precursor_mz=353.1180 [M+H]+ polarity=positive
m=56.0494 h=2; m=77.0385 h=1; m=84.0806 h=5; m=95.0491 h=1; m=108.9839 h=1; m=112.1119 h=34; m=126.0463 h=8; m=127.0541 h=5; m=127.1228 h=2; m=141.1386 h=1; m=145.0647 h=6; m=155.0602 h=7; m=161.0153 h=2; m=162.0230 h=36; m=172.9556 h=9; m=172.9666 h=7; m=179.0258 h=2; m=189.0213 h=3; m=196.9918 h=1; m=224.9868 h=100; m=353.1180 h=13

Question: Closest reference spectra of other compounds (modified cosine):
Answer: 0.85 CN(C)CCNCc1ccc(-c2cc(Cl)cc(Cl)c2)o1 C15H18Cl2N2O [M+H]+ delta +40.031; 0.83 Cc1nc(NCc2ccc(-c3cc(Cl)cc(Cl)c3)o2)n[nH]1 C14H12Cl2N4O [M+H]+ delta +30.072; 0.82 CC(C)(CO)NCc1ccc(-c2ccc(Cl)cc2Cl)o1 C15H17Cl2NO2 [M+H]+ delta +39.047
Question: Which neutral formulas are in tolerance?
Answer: C18H22Cl2N2O (-0.6 ppm), C11H23F3N2O3S2 (+1.4 ppm), C10H22F2N2O7S (-2.4 ppm), C22H18F2S (+2.8 ppm); 49 CHNOPSFCl formulas within 5 ppm
Question: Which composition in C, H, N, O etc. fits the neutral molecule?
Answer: C18H22Cl2N2O
Question: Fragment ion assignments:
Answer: 224.9868 C11H7Cl2O+, 162.0230 C10H7Cl+, 145.0647 C10H9O+, 112.1119 C7H14N+, 84.0806 C5H10N+
Question: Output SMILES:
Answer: CCN1CCCC1CNCc1ccc(-c2cc(Cl)ccc2Cl)o1
Question: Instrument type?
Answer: Orbitrap ID-X, MSn scans merged into one pseudo-MS2
Question: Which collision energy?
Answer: NCE 20/30/40/60 merged
